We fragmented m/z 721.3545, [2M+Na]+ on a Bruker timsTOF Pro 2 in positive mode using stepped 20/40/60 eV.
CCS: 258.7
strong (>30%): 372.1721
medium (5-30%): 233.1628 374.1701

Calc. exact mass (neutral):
349.1824
Precursor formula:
C36H54N6NaO4S2+
Main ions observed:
233.1628 C12H22N2NaO+
What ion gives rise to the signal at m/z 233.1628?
C12H22N2NaO+
Write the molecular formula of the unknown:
C18H27N3O2S
Sum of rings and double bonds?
7
What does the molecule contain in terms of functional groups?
amide, urea, piperidine, thiophene
Structure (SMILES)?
CC1CCN(C(=O)C2CCN(C(=O)NCc3ccsc3)CC2)CC1
